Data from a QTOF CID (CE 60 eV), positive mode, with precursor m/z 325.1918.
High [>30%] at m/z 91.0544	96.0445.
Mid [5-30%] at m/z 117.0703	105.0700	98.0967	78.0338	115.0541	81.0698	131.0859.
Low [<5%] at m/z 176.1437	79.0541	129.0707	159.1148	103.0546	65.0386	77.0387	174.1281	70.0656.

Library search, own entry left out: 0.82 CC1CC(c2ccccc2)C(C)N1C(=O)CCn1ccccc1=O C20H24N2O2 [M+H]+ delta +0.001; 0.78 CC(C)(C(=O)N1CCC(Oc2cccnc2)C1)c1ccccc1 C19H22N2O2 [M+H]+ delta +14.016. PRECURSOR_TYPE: [M+H]+. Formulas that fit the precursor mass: C14H30Cl2N4 (-0.7 ppm), C20H24N2O2 (+2.3 ppm), C10H25FN8OS (-3.3 ppm), C17H28ClF3 (+4.2 ppm), C15H30FO4P (-6.3 ppm); 27 CHNOPSFCl formulas within 10 ppm. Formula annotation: C20H24N2O2. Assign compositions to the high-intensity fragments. 117.0703 C9H9+, 115.0541 C9H7+, 105.0700 C8H9+, 98.0967 C6H12N+, 96.0445 C5H6NO+, 91.0544 C7H7+, 81.0698 C6H9+, 78.0338 C5H4N+. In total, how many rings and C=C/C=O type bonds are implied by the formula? 10. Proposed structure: C(Cn1ccccc1=O)C(=O)N1CCCC(C)(c2ccccc2)C1. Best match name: 1-[3-(3-methyl-3-phenylpiperidin-1-yl)-3-oxopropyl]-1,2-dihydropyridin-2-one.
